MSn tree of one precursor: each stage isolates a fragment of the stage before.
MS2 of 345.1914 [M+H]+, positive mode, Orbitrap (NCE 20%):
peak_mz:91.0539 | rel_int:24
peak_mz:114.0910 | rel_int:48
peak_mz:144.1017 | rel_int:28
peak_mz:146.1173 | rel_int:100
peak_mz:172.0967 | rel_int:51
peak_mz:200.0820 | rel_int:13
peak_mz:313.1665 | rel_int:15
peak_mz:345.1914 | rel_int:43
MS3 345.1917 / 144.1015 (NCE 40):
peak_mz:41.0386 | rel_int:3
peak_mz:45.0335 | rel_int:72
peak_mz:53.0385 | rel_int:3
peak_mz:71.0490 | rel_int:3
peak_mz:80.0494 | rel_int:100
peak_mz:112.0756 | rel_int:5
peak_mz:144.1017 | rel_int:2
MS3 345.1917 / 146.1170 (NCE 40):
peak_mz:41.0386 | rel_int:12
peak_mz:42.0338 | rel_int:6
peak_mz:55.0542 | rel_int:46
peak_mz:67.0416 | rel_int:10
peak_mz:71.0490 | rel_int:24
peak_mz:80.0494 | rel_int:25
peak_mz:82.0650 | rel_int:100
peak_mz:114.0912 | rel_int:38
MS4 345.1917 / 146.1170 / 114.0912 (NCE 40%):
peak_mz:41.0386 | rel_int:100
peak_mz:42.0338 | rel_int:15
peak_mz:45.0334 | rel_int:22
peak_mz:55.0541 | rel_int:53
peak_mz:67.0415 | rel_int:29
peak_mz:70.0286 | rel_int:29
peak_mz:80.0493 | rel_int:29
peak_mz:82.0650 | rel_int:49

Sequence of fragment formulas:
C18H25N4O3+, minus C11H11N3O gives C7H14NO2+
C18H25N4O3+, minus C11H9N3O gives C7H16NO2+, minus CH4O gives C6H12NO+
Formula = C18H24N4O3
Smiles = COCC1CC(OC)CN1C(=O)Nc1cnn(Cc2ccccc2)c1
